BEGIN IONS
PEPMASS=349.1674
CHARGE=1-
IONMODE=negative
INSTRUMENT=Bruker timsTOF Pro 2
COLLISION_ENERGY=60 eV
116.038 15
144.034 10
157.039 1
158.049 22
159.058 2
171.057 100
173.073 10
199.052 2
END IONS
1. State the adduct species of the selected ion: [M-H]-
2. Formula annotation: C20H22N4O2
3. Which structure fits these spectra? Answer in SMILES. CCCC(NC(=O)CCc1nc2ccccc2c(=O)[nH]1)c1ccccn1
